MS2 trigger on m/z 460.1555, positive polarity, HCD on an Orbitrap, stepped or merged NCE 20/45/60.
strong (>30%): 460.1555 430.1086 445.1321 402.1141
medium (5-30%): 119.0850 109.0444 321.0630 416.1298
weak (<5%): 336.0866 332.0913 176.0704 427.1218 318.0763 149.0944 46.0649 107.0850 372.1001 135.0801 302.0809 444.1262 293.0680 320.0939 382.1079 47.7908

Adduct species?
[M+H]+
Neutral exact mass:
459.1482
Give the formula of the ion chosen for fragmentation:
C27H23FNO5+
MS2 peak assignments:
445.1321 C26H20FNO5+; 430.1086 C25H17FNO5+; 402.1141 C24H17FNO4+
Deduce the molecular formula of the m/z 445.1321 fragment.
C26H20FNO5+
Precursor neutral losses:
CH3 (a methyl radical) to 445.1321
Are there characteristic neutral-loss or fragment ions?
109.0444 = fluorobenzyl
What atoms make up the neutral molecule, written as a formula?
C27H22FNO5
Calc. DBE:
17
Which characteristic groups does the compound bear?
methoxy, benzene ring, pyridine, aryl fluoride
Any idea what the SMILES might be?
c12cc3c(cc1-c1c(Cc4ccccc4F)c4ccc(OC)c(OC)c4c(=O)n1CC2)OCO3
Name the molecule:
KRN5
